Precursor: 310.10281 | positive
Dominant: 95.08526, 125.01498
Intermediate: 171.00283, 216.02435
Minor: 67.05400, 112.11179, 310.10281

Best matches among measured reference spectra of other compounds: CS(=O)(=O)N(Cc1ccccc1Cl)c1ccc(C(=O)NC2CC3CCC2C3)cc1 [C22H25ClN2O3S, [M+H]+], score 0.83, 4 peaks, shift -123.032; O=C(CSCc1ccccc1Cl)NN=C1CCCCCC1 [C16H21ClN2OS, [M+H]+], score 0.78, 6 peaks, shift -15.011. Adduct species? [M+H]+. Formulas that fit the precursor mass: C16H20ClNOS (+0.4 ppm), C8H15F4N3O5 (+2.4 ppm), C8H18F3N3O4S (-4.8 ppm); 24 CHNOPSFCl formulas within 5 ppm. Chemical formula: C16H20ClNOS. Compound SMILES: O=C(CSCc1ccccc1Cl)NC1CC2CCC1C2. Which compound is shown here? N-bicyclo[2.2.1]hept-2-yl-2-[(2-chlorobenzyl)sulfanyl]acetamide. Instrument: Orbitrap ID-X. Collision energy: NCE 30%.
